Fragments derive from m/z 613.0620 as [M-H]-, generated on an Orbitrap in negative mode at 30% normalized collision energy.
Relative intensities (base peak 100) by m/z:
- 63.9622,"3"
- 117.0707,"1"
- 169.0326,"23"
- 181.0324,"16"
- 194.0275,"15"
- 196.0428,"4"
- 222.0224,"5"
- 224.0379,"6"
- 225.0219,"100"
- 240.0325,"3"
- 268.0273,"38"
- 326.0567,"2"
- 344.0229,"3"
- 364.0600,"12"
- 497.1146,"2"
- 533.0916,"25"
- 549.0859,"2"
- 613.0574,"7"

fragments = 240.0325 C10H10NO4S-; 224.0379 C10H10NO3S-; 222.0224 C10H8NO3S-; 196.0428 C9H10NO2S-; 194.0275 C9H8NO2S-; 181.0324 C9H9O2S-; 169.0326 C8H9O2S-; 63.9622 O2S-
formula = C29H24Cl2N2O7S
rdbe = 18
class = Carboxylic acids and derivatives / Amino acids, peptides, and analogues
groups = carboxylic acid, amide, sulfone, benzene ring, furan, aryl chloride
smiles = C(=O)(NC(Cc1cccc(S(C)(=O)=O)c1)C(=O)O)c1c(Cl)cc2c(c1Cl)CCN(C(=O)c1ccc3ccoc3c1)C2
name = Lifitegrast
